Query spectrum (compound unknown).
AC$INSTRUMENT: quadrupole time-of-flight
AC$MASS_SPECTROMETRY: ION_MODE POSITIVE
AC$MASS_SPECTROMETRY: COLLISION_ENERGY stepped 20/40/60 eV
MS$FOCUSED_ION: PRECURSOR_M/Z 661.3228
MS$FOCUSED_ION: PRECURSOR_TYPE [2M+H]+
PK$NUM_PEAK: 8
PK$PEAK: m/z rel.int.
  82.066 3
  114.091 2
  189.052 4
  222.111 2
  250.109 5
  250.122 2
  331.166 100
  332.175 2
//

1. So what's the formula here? C18H22N2O4
2. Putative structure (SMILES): COc1ccc2c(CC(=O)N3CCOC4(CCNC4)C3)coc2c1
